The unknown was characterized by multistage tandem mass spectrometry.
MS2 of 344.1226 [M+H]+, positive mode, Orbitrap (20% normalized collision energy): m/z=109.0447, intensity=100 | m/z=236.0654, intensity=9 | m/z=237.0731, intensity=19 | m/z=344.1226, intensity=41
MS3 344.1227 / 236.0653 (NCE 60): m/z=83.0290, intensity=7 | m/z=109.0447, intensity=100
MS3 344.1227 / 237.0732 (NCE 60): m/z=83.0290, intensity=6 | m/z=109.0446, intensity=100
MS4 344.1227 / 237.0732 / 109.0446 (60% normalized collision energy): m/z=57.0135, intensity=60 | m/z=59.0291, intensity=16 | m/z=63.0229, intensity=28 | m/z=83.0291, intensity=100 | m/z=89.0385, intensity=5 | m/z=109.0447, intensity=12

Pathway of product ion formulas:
C18H19FN3OS+, minus C7H8O gives C11H11FN3S+
FORMULA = C18H18FN3OS
SMILES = Cc1ccccc1OCc1nnc(SCc2ccc(F)cc2)n1C
